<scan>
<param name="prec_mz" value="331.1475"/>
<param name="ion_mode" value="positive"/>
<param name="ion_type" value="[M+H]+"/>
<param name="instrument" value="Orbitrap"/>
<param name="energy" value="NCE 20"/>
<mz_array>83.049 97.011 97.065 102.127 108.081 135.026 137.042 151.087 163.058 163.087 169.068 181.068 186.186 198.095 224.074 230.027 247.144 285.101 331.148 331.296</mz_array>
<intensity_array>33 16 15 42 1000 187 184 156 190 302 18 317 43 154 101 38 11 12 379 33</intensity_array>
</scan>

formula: C18H22N2O2S
smiles: Cc1ccccc1NC(=O)NCC1(c2cccs2)CCOCC1
